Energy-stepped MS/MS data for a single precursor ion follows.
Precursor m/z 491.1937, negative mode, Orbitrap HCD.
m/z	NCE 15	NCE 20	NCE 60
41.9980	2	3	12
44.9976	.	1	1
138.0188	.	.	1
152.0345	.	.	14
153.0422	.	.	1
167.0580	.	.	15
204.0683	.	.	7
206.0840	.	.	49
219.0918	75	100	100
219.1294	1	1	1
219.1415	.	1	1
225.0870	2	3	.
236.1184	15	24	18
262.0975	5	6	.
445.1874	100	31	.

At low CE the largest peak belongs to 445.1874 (C25H25N4O4-); by high CE, 219.0918 (C15H11N2-) is largest.
adduct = [M+HCOO]-
fragments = 445.1874 C25H25N4O4-; 236.1184 C15H14N3-; 219.0918 C15H11N2-; 41.9980 CNO-
formula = C25H26N4O4
smiles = COc1cc(NC(=O)NCC(c2cccnc2)c2c[nH]c3ccccc23)cc(OC)c1OC
name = 1-[2-(1H-INDOL-3-YL)-2-(PYRIDIN-3-YL)ETHYL]-3-(3,4,5-TRIMETHOXYPHENYL)UREA
